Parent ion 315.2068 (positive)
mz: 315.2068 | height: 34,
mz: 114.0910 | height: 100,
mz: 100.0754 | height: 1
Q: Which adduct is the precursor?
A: [M+H]+
Q: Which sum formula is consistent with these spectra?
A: C19H26N2O2
Q: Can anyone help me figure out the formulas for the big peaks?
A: 114.0910 C6H12NO+
Q: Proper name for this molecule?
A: N-(1,2,3,5,6,7-hexahydro-s-indacen-4-yl)-2-(4-morpholinyl)propanamide
Q: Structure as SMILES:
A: C1CCc2cc3c(c(NC(=O)C(C)N4CCOCC4)c21)CCC3
Q: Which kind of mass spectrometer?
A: Orbitrap ID-X
Q: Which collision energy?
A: NCE 20%
